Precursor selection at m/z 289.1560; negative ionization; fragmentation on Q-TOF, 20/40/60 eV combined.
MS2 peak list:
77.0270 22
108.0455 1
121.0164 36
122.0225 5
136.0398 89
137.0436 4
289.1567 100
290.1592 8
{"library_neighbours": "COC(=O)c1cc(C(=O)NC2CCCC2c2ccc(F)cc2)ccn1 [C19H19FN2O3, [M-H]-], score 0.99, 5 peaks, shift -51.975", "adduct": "[M-H]-", "formula": "C16H22N2O3", "fragments": "136.0398 C7H6NO2-, 121.0164 C6H3NO2-, 77.0270 C5H3N-", "smiles": "C(=O)(OC)c1cncc(C(=O)NCC2C(C)(C)C2(C)C)c1", "name": "methyl 5-{[(2,2,3,3-tetramethylcyclopropyl)methyl]carbamoyl}pyridine-3-carboxylate"}
